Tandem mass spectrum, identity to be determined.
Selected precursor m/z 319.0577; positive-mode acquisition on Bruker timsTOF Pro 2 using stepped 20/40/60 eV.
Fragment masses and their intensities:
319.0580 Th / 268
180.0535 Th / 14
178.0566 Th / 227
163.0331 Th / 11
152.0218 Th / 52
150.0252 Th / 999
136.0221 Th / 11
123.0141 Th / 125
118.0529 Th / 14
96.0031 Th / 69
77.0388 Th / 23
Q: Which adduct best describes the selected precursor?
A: [M+H]+
Q: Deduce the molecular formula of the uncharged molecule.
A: C15H14N2O2S2
Q: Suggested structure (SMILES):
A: CCN(c1nc2ccccc2s1)S(=O)(=O)c1ccccc1
Q: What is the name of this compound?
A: N-(1,3-benzothiazol-2-yl)-N-ethylbenzenesulfonamide
